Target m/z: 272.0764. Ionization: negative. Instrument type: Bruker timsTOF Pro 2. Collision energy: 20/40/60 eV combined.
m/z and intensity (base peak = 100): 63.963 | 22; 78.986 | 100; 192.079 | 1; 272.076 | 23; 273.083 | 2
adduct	[M-H]-
formula	C12H16FNO3S
fragments	78.986 CH3O2S-; 63.963 O2S-
smiles	CC(C)(CNC(=O)c1cccc(F)c1)S(C)(=O)=O
name	3-fluoro-N-(2-methanesulfonyl-2-methylpropyl)benzamide
